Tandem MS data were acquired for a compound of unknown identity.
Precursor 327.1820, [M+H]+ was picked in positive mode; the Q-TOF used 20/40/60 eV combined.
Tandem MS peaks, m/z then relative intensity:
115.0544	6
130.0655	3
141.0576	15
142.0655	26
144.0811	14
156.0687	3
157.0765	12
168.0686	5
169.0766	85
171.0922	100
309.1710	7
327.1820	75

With [M+H]+ as the ion type, we get M = 327.1820 - 1.0073 = 326.1747.
Elemental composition C18H22N4O2 (+1.4 ppm, RDBE 10), picked from 34 formulas within 10 ppm.
Product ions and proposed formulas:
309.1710 C18H21N4O+, loss of water (H2O)
171.0922 C11H11N2+, loss of C7H12N2O2
169.0766 C11H9N2+, loss of C7H14N2O2
168.0686 C11H8N2+, loss of C7H15N2O2
157.0765 C10H9N2+, loss of C8H14N2O2
156.0687 C10H8N2+, loss of C8H15N2O2
144.0811 C10H10N+, loss of C8H13N3O2
142.0655 C10H8N+, loss of C8H15N3O2
141.0576 C10H7N+, loss of C8H16N3O2
Substructure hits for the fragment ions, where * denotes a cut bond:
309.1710 *C1(CC(N)=O)CCCN(Cc2ccc(-c3ccccn3)nc2)C1
171.0922 *Cc1ccc(-c2ccccn2)nc1
169.0766 *Cc1ccc(-c2ccccn2)nc1
168.0686 *Cc1ccc(-c2ccccn2)nc1
ID: NC(=O)CC1(O)CCCN(Cc2ccc(-c3ccccn3)nc2)C1  FORMULA: C18H22N4O2
